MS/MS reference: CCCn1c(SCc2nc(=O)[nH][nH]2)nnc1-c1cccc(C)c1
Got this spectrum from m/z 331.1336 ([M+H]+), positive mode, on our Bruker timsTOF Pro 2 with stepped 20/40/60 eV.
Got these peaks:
91.0553	4	C7H7+
98.0361	10	C3H4N3O+
117.0581	4
118.0659	27
133.0767	5
134.0847	5
160.0881	2	C9H10N3+
191.0521	14
192.0602	100	C9H10N3S+
200.1191	5	C12H14N3+
232.0912	3	C12H14N3S+
233.0981	2
234.1071	100	C12H16N3S+
289.0877	3	C12H13N6OS+
331.1342	93	C15H19N6OS+
Ion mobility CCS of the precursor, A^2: 181.4
